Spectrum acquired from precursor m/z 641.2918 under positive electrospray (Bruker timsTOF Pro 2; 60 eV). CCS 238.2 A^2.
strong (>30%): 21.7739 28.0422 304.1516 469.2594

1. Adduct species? [2M+Na]+
2. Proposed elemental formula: C15H23N3O2S
